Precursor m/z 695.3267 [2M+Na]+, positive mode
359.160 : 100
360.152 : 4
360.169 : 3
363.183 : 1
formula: C18H20N6O
instrument: Bruker timsTOF Pro 2
collision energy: stepped 20/40/60 eV
ccs: 269.7
